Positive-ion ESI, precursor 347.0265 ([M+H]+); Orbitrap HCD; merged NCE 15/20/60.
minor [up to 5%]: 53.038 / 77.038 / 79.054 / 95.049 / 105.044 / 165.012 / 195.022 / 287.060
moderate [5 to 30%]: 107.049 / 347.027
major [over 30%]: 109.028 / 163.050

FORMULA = C14H10N4O3S2
GROUPS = thioether, furan, thiophene
SMILES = Cc1ccc(-c2nnc(CSc3nnc(-c4cccs4)o3)o2)o1
NAME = 2-(5-methylfuran-2-yl)-5-({[5-(thiophen-2-yl)-1,3,4-oxadiazol-2-yl]sulfanyl}methyl)-1,3,4-oxadiazole
